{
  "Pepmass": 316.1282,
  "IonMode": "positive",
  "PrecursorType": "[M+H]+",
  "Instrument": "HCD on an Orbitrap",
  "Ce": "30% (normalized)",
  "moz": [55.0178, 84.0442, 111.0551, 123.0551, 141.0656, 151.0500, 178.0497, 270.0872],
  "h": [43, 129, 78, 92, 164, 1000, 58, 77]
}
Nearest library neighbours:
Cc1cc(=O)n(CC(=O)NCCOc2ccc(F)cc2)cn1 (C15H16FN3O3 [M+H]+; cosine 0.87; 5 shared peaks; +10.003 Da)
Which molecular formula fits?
C16H17N3O4
Product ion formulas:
270.0872 C14H12N3O3+; 178.0497 C9H8NO3+; 151.0500 C7H7N2O2+; 123.0551 C6H7N2O+; 111.0551 C5H7N2O+; 55.0178 C3H3O+
What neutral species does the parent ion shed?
C2H6O (ethanol) to 270.0872
Enter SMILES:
CCOC(=O)c1ccccc1NC(=O)Cn1cnc(C)cc1=O
